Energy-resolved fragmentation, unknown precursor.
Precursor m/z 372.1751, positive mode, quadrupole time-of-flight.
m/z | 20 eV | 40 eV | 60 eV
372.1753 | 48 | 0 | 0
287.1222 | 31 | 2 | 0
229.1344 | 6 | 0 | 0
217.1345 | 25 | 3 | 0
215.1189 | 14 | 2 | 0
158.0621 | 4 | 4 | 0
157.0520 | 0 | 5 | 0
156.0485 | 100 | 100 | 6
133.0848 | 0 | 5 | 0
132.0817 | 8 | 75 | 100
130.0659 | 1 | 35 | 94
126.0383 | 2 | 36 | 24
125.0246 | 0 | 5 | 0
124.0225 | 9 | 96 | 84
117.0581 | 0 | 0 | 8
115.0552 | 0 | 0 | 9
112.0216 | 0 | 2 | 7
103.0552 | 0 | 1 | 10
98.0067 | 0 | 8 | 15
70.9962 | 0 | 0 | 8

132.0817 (C9H10N+) becomes the base peak at high energy, while 156.0485 (C7H10NOS+) holds that role at low energy.
Precursor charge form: [M+H]+. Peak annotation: 287.1222 C16H19N2OS+, 217.1345 C13H17N2O+, 215.1189 C13H15N2O+, 156.0485 C7H10NOS+, 132.0817 C9H10N+, 130.0659 C9H8N+, 126.0383 C6H8NS+, 124.0225 C6H6NS+. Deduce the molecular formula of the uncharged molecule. C20H25N3O2S. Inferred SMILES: c1nc(CCOC)sc1CN1Cc2ccccc2CC1C(=O)NC1CC1.
